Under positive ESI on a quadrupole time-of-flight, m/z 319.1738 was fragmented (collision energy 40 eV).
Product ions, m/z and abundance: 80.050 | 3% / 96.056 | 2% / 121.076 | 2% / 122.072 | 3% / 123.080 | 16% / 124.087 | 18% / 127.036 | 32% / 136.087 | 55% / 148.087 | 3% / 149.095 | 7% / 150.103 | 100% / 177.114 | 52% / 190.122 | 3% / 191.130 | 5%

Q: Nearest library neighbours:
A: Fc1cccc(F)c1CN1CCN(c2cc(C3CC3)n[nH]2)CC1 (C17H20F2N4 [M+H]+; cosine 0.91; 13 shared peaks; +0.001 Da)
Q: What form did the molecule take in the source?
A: [M+H]+
Q: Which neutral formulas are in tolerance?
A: C16H27FO3S (+0.1 ppm), C12H26N6S2 (+1.5 ppm), C17H20F2N4 (+2.9 ppm), C12H26F3N2O2P (-5.9 ppm); 27 CHNOPSFCl formulas within 10 ppm
Q: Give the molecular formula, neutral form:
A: C17H20F2N4
Q: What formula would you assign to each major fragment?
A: 177.114 C9H13N4+; 150.103 C8H12N3+; 136.087 C7H10N3+; 127.036 C7H5F2+; 124.087 C6H10N3+
Q: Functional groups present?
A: tertiary amine; benzene ring; piperazine; pyrazole; aryl fluoride
Q: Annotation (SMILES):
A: c1c(C2CC2)n[nH]c1N1CCN(Cc2ccc(F)c(F)c2)CC1
